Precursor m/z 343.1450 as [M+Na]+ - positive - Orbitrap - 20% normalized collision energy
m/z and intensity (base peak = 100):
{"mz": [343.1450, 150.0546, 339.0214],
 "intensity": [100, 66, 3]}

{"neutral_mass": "320.1558", "candidate_formulas": "C17H24N2O2S (-0.2 ppm), C17H21F5 (-1.8 ppm), C14H22F2N2O4 (+3.2 ppm), C12H24F4N2OS (+3.8 ppm), C12H19F3N6O (-4.6 ppm); 15 CHNOPSFCl formulas within 5 ppm", "formula": "C17H24N2O2S", "smiles": "CCCCN(CCCC)S(=O)(=O)c1cccc2cccnc12"}
